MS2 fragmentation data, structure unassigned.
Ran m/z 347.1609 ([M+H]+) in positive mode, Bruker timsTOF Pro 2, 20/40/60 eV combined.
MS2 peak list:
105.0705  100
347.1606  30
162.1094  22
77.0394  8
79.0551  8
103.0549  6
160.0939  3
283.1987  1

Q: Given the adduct [M+H]+, what is the neutral mass? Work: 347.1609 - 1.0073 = 346.1536 Da.
Taking C16H24F2N2O2S from the 67 candidates at 10 ppm (+2.8 ppm error, RDBE 5).
Breaking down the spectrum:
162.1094 C8H14F2N+, loss of C8H11NO2S
160.0939 C8H12F2N+, loss of C8H13NO2S
Substructure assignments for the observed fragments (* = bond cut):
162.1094 *CC1CCN(CC(F)F)CC1
160.0939 *CC1CCN(CC(F)F)CC1
In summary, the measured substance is Cc1cccc(CS(=O)(=O)NCC2CCN(CC(F)F)CC2)c1, of composition C16H24F2N2O2S.
